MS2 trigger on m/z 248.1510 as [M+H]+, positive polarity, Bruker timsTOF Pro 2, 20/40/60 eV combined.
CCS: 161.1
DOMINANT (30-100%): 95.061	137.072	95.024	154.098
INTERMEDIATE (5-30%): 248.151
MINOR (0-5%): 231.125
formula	C12H17N5O
smiles	CC(NC(=O)c1ccn(C(C)C)n1)c1ncc[nH]1
name	N-[(1S)-1-(1H-imidazol-2-yl)ethyl]-1-(propan-2-yl)-1H-pyrazole-3-carboxamide
